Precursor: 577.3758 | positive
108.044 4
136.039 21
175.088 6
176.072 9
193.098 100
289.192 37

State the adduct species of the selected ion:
[2M+H]+
Candidate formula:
C17H24N2O2
Main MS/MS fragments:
289.192 C17H25N2O2+, 193.098 C10H13N2O2+, 176.072 C10H10NO2+, 175.088 C10H11N2O+, 136.039 C7H6NO2+
Identify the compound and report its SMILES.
Cc1cc(O)nc(C(=O)N(C2CCC(C)CC2)C2CC2)c1
Instrument:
Bruker timsTOF Pro 2
CE:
40 eV
Collision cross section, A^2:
248.7
